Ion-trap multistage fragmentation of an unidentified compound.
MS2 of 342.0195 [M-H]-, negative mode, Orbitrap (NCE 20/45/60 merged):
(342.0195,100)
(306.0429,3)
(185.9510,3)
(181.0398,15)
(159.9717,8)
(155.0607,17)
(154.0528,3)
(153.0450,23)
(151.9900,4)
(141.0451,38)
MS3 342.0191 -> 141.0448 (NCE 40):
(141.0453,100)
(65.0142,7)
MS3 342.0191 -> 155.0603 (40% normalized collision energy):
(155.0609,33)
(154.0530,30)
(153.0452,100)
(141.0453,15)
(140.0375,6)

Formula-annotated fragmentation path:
C17H10Cl2N3O- -(C8H5Cl2NO)-> C9H5N2-
C17H10Cl2N3O- -(C7H3Cl2NO)-> C10H7N2-
Formula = C17H11Cl2N3O
Smiles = N#Cc1cn(CC(=O)Nc2cccc(Cl)c2Cl)c2ccccc12
